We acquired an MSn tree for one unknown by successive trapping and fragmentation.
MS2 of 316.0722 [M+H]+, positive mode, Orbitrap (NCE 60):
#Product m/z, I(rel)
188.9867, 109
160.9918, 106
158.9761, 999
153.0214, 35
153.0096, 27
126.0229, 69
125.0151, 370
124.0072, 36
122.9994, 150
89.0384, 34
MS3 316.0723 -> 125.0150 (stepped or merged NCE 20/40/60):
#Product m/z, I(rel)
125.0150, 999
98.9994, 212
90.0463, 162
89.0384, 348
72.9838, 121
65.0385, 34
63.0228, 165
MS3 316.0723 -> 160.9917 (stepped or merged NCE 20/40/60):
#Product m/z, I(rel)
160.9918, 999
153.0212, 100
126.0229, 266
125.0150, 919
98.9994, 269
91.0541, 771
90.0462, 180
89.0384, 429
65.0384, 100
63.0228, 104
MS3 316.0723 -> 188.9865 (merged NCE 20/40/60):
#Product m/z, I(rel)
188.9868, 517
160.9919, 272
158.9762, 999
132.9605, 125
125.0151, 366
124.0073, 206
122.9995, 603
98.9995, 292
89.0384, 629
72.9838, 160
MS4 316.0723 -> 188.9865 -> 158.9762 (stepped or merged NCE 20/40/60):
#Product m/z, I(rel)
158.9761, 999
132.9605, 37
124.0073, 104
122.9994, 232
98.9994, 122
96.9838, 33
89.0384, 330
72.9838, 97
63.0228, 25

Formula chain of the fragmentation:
C12H16Cl2N5O+ -(C5H10ClN5O)-> C7H6Cl+
C12H16Cl2N5O+ -(C5H9N5O)-> C7H7Cl2+
C12H16Cl2N5O+ -(C4H9N5)-> C8H7Cl2O+ -(CH2O)-> C7H5Cl2+
Formula	C12H15Cl2N5O
Smiles	CCCn1nnc(NCc2cc(Cl)cc(Cl)c2OC)n1
